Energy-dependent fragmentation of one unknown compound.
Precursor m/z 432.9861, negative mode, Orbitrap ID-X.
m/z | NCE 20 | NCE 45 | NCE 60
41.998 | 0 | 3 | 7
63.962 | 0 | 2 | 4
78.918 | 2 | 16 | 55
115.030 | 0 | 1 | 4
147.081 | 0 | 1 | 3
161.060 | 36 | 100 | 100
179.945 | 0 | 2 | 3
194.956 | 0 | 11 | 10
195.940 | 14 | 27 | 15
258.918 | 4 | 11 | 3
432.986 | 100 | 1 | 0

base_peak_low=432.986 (C18H14BrN2O4S-); base_peak_high=161.060 (C10H9O2-)
Question: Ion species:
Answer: [M-H]-
Question: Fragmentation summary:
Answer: 258.918 C7H4BrN2O2S-; 161.060 C10H9O2-; 78.918 Br-
Question: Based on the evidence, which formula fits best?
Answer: C18H15BrN2O4S
Question: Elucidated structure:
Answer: Cc1cc2c(cc1C)C(C(=O)NS(=O)(=O)c1cc(Br)cc(C#N)c1)CO2
